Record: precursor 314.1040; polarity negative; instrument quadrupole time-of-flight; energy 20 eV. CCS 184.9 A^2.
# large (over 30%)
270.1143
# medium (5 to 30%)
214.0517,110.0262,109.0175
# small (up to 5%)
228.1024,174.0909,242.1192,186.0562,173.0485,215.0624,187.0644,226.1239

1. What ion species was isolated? [M-H]-
2. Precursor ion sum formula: C17H16NO5-
3. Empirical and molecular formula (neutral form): C17H17NO5
4. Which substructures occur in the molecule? carboxylic acid, amide, benzene ring, furan
5. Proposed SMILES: CC1(C)CC(NC(=O)c2ccc(C(=O)O)o2)c2ccccc2O1
6. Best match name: 5-[(2,2-dimethyl-3,4-dihydro-2H-1-benzopyran-4-yl)carbamoyl]furan-2-carboxylic acid
